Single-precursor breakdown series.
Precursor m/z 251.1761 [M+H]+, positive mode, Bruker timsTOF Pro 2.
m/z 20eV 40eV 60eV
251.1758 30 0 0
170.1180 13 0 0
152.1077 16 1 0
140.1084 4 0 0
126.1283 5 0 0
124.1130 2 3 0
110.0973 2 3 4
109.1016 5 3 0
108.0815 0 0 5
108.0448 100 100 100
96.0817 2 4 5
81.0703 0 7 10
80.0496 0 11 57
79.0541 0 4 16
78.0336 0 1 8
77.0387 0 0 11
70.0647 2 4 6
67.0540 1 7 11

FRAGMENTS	170.1180 C9H16NO2+; 152.1077 C9H14NO+; 108.0448 C6H6NO+; 80.0496 C5H6N+; 79.0541 C6H7+; 77.0387 C6H5+; 67.0540 C5H7+
FORMULA	C14H22N2O2
SMILES	Cn1cccc1C(=O)N1CCCC(CCO)CC1
